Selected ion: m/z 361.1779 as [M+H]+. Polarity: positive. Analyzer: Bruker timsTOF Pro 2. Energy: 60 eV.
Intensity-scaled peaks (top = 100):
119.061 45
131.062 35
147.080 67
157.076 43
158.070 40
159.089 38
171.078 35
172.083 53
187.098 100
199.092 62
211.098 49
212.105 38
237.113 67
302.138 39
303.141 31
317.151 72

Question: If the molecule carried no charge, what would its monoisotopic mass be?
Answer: 360.1699
Question: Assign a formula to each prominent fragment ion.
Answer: 317.151 C18H17N6+, 302.138 C18H16N5+, 211.098 C12H11N4+, 131.062 C8H7N2+, 119.061 C7H7N2+
Question: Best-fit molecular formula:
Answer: C20H20N6O
Question: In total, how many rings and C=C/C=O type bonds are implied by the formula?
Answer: 14
Question: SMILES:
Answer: CC(=O)Nc1ccc(Nc2cc(C)nc3c4c(C)cc(C)nc4nn23)cc1
